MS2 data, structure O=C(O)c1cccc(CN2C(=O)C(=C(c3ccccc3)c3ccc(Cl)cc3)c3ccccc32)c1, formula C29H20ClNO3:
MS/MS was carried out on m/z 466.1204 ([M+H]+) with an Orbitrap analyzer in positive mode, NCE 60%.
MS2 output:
mz,intensity
79.0539,7
91.0539,4
95.0488,4
107.0488,7
125.0150,3
135.0437,100
237.0468,4
268.0884,8
275.0627,4
280.1129,3
281.1205,3
402.1054,9
